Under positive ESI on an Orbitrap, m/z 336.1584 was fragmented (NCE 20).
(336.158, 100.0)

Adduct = [M+NH4]+
Neutral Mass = 318.1247
Candidate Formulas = C16H19ClN4O (-0.5 ppm), C11H19ClF4N4 (+3.6 ppm), C13H20ClFN4O2 (-4.1 ppm), C10H23FN2O6S (-4.8 ppm); 28 CHNOPSFCl formulas within 5 ppm
Formula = C16H19ClN4O
